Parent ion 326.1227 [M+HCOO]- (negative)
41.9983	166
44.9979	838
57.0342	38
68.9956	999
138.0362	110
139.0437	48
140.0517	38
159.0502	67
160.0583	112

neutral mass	281.1239
candidate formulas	C12H18F3NO3 (+2.2 ppm), C8H20N5O4P (-2.8 ppm), C10H15N7O3 (+3.1 ppm), C8H17F2N7S (+3.8 ppm), C10H23N3O2S2 (+4.7 ppm); 8 CHNOPSFCl formulas within 5 ppm
formula	C12H18F3NO3
fragments	68.9956 CF3-; 44.9979 CHO2-; 41.9983 CNO-
rdbe	3
smiles	CC(C)(C)OC(=O)N1CCC(C(=O)C(F)(F)F)CC1
instrument	Orbitrap ID-X
collision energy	NCE 60%
